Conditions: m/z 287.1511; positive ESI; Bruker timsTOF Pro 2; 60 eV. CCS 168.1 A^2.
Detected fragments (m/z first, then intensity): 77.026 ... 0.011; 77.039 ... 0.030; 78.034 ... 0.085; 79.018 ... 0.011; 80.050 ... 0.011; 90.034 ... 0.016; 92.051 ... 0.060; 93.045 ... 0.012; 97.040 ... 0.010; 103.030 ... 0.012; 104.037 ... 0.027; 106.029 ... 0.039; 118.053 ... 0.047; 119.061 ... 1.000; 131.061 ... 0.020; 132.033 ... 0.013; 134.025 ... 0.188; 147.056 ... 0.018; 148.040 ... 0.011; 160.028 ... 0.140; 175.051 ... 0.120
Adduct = [M+H]+
Formula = C15H18N4O2
Smiles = c1(C(=O)N2CC3CCC3(N)C2)occc1-c1cnn(C)c1
Name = rac-(1R,5S)-3-[3-(1-methyl-1H-pyrazol-4-yl)furan-2-carbonyl]-3-azabicyclo[3.2.0]heptan-1-amine
